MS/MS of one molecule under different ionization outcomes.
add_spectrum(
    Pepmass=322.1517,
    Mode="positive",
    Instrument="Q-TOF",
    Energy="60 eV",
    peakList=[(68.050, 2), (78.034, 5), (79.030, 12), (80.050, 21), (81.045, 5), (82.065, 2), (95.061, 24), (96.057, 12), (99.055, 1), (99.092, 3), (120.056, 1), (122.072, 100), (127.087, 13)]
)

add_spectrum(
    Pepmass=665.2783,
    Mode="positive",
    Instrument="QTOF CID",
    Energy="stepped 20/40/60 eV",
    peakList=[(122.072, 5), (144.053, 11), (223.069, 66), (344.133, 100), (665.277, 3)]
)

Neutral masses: 321.1444 from 322.1517 as [M+H]+; 321.1445 from 665.2783 as [2M+Na]+.
- Molecular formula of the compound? C14H19N5O4
- Which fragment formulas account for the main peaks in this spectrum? from the [M+H]+ precursor, 127.087 C6H11N2O+, 122.072 C6H8N3+, 95.061 C5H7N2+, 80.050 C5H6N+, 79.030 C4H3N2+
- Give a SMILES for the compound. O=C(CN1CCN(CC)C(=O)C1=O)OCCNc1ncccn1
